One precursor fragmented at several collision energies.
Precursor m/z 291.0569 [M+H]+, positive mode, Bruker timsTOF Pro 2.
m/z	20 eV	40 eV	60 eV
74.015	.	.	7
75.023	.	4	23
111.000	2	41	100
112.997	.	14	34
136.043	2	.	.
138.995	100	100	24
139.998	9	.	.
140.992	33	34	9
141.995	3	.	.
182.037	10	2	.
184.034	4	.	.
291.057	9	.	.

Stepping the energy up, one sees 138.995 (C7H4ClO+) lose its lead to 111.000 (C6H4Cl+).
formula	C11H15ClN2O3S
smiles	CCS(=O)(=O)NCCNC(=O)c1ccc(Cl)cc1
name	4-chloro-N-(2-ethanesulfonamidoethyl)benzamide
